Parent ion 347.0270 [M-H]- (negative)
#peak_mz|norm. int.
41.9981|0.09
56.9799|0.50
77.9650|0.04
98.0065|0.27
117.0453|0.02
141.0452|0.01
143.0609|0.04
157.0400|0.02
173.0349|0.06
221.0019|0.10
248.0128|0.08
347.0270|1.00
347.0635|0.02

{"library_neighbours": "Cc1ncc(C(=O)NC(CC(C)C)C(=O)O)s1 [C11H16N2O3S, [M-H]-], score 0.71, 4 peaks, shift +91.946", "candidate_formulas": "C12H14FN2O5PS (-0.7 ppm), C14H7ClF2N6O (+1.4 ppm), C13H7F2N6O2P (+1.9 ppm), C14H12N4O3S2 (-2.3 ppm), C11H13N2O9P (-4.6 ppm); 68 CHNOPSFCl formulas within 5 ppm", "formula": "C14H12N4O3S2", "fragments": "248.0128 C10H6N3O3S-, 98.0065 C4H4NS-, 77.9650 NO2S-, 41.9981 CNO-", "diagnostic_ions": "41.9981 = cyanate", "groups": "amide; sulfonamide; benzene ring; pyrazole; thiazole", "smiles": "Cc1ncc(C(=O)NS(=O)(=O)c2cnn(-c3ccccc3)c2)s1", "instrument": "Orbitrap ID-X", "collision_energy": "NCE 20/45/60 merged"}
